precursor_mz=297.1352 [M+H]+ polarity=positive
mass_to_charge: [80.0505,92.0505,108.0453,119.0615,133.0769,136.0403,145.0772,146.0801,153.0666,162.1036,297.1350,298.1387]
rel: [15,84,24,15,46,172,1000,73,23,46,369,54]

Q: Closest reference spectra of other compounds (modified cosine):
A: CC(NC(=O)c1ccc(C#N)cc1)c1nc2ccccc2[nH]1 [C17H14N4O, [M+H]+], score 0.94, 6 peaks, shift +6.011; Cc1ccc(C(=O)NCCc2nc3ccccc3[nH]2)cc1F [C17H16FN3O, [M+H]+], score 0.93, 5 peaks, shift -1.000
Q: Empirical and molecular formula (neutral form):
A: C16H16N4O2
Q: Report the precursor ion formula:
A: C16H17N4O2+
Q: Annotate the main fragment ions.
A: 162.1036 C9H12N3+; 145.0772 C9H9N2+; 136.0403 C7H6NO2+; 133.0769 C8H9N2+; 92.0505 C6H6N+
Q: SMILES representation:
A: Cc1ccc(C(=O)NCCc2nc3ccccc3[nH]2)c(=O)[nH]1
Q: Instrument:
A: Bruker timsTOF Pro 2
Q: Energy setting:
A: 20/40/60 eV combined
Q: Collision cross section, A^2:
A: 171.4
